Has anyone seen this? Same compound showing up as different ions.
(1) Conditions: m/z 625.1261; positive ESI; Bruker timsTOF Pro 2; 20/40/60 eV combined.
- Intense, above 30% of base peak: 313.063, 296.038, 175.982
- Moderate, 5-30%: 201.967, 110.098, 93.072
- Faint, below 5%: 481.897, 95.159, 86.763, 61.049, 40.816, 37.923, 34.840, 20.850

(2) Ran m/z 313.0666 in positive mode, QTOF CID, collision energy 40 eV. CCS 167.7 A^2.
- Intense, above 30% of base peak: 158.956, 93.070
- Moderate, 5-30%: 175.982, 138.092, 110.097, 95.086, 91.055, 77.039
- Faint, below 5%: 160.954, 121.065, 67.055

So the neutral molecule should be 312.0594 from 625.1261 as [2M+H]+, 312.0593 from 313.0666 as [M+H]+.
1. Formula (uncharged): C12H17BrN4O
2. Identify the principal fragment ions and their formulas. from the [M+H]+ precursor, 158.956 C4H4BrN2+; 110.097 C7H12N+; 93.070 C7H9+; 91.055 C7H7+; 77.039 C6H5+
3. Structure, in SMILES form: NC1CC2CC(C(=O)NCc3[nH]ncc3Br)CC12
